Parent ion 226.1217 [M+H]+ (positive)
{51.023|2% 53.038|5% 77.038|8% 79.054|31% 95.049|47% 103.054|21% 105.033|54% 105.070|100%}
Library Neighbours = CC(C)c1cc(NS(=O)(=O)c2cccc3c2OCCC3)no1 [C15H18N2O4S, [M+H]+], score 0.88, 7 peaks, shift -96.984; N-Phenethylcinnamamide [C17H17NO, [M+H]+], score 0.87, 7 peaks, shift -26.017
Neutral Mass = 225.1154
Candidate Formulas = C7H19N3O3S (-1.3 ppm), C10H15F4N (+1.6 ppm), C8H12FN7 (+2.7 ppm), C15H15NO (-4.2 ppm); 5 CHNOPSFCl formulas within 5 ppm
Formula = C15H15NO
Precursor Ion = C15H16NO+
Fragments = 105.070 C8H9+; 105.033 C7H5O+; 103.054 C8H7+; 79.054 C6H7+; 77.038 C6H5+
Class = Benzene and substituted derivatives
Smiles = O=C(NCCc1ccccc1)c1ccccc1
Name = N-phenethylbenzamide
Instrument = Orbitrap ID-X
Collision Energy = NCE 60%
